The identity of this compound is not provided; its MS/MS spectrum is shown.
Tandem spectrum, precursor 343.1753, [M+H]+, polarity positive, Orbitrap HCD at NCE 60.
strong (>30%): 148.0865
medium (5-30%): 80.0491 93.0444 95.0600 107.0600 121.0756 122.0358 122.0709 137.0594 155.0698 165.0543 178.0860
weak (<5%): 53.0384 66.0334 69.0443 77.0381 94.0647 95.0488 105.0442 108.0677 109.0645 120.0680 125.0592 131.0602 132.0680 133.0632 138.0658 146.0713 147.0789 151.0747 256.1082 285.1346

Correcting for [M+H]+, the parent compound comes out at 343.1753 - 1.0073 = 342.1680 Da.
5 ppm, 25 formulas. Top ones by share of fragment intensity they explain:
C12H23N8O2P -0.4 ppm, 86%
C13H23ClN8O -0.9 ppm, 81%
C11H19FN10O2 +1.1 ppm, 85%
C16H24F2N4S -2.8 ppm, 87%
C18H22N4O3 -3.4 ppm, 100%
Alternative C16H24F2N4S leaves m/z 178.0860 unexplained; C18H22N4O3 annotates it as C10H12NO2+.
The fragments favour C18H22N4O3 (-3.4 ppm; RDBE 10).
My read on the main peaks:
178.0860 C10H12NO2+, loss of C8H11N3O
165.0543 C9H9O3+, loss of C9H14N4
148.0865 C8H10N3+, loss of C10H13NO3
121.0756 C7H9N2+, loss of C11H14N2O3
93.0444 C5H5N2+, loss of C13H18N2O3
Answer: C18H22N4O3, COc1cc(OC)cc(C(=O)N(C)C2CN(c3ccc(C)nn3)C2)c1
